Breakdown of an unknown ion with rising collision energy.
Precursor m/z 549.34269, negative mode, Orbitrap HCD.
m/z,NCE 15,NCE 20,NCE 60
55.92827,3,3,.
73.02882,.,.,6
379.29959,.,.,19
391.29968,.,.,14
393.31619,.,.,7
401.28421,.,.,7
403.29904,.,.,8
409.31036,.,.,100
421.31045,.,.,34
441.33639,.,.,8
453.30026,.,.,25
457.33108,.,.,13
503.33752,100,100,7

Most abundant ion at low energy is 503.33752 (C30H47O6-); at high energy it is 409.31036 (C28H41O2-).
1. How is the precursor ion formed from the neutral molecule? [M+HCOO]-
2. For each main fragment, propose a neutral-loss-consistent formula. 503.33752 C30H47O6-; 457.33108 C29H45O4-; 453.30026 C29H41O4-; 421.31045 C29H41O2-; 409.31036 C28H41O2-; 391.29968 C28H39O-; 379.29959 C27H39O-
3. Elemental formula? C30H48O6
4. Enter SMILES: CC1(C)CCC2(C(=O)O)CCC3(C)C(=CCC4C5(C)CC(O)C(O)C(C)(CO)C5CCC43C)C2C1O
5. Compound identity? arjungenin
